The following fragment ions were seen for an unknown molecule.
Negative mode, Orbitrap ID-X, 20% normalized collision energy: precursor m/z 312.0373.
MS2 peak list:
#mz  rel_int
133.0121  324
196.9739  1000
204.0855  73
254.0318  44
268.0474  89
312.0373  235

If [M-H]- is correct, the neutral compound is 312.0373 + 1.0073 = 313.0446 Da.
Filtering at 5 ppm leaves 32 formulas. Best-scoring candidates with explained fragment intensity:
C7H14F3NO7S +0.9 ppm, 100%
C13H15NO4S2 +1.0 ppm, 100%
C10H11ClF3N3O3 +1.5 ppm, 95%
Equal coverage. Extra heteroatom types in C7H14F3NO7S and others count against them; C13H15NO4S2 stands (+1.0 ppm, RDBE 7).
Candidate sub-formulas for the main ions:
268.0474 C12H14NO2S2-, loss of carbon dioxide (CO2)
254.0318 C11H12NO2S2-, loss of C2H2O2
196.9739 C8H5O2S2-, loss of C5H9NO2
133.0121 C8H5S-, loss of C5H9NO4S
These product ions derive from CCCN(CC(=O)O)S(=O)(=O)c1csc2ccccc12, molecular formula C13H15NO4S2.
